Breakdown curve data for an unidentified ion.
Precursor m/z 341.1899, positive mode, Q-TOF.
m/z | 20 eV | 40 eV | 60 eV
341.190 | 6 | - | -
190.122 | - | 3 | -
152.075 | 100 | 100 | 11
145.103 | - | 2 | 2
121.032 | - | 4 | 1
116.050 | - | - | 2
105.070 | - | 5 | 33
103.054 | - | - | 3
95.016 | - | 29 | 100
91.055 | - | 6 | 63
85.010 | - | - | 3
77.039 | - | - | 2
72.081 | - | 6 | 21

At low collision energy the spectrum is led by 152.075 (C5H14NO2S+); at high energy, 95.016 (C2H7O2S+) takes over.
Q: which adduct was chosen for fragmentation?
[M+H]+
Q: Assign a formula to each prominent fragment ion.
152.075 C5H14NO2S+, 95.016 C2H7O2S+, 91.055 C7H7+, 72.081 C4H10N+
Give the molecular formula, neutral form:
C17H28N2O3S
Can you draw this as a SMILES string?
CC(CS(C)(=O)=O)N(C)C(=O)NCC(C)(C)Cc1ccccc1
Putative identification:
1-(2,2-dimethyl-3-phenylpropyl)-3-(1-methanesulfonylpropan-2-yl)-3-methylurea
